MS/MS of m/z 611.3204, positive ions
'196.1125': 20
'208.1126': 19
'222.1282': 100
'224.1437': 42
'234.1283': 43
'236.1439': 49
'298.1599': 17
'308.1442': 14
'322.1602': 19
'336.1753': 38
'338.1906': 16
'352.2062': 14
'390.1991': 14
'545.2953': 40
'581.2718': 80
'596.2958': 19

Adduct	[M]+
Formula	C42H44ClN2+
Fragments	581.2718 C40H38ClN2+, 545.2953 C40H37N2+, 336.1753 C25H22N+, 236.1439 C17H18N+, 234.1283 C17H16N+, 224.1437 C16H18N+, 222.1282 C16H16N+, 196.1125 C14H14N+
Smiles	C1(C=CC2=C(Cl)C(=CC=C3N(CC)c4ccc5ccccc5c4C3(C)C)CCC2)=[N+](CC)c2ccc3ccccc3c2C1(C)C
Instrument	Orbitrap ID-X
Collision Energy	NCE 45%
